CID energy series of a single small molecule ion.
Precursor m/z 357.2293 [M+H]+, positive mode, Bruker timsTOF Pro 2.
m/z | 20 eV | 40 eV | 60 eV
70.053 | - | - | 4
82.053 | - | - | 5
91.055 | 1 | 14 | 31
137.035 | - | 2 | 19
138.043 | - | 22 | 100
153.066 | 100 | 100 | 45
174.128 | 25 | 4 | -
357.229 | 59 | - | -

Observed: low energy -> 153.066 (C7H9N2O2+) base peak; high energy -> 138.043 (C6H6N2O2+) base peak.
Q: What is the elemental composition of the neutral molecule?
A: C20H28N4O2
Q: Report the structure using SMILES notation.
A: COc1c(C(=O)N(C)C2CCN(Cc3ccccc3)CC2)c(C)nn1C
Q: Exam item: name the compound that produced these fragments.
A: N-(1-benzylpiperidin-4-yl)-5-methoxy-N,1,3-trimethyl-1H-pyrazole-4-carboxamide
